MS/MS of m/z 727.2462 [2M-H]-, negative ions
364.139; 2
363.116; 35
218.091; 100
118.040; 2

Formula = C16H15F3N6O
Name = 1-{pyrazolo[1,5-a]pyrimidine-3-carbonyl}-3-[5-(trifluoromethyl)-1H-pyrazol-3-yl]piperidine
Smiles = c1cnc2c(C(=O)N3CCCC(c4cc(C(F)(F)F)[nH]n4)C3)cnn2c1
Instrument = Bruker timsTOF Pro 2
Collision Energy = 60 eV
Ccs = 254.6
